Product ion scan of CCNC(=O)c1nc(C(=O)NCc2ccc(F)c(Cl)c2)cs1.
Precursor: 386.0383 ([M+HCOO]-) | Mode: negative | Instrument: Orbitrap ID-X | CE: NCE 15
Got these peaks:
s above 30% of base peak | 44.9981	268.9957 [C11H7ClFN2OS-]	340.0328 [C14H12ClFN3O2S-]
w below 5% | 386.0385
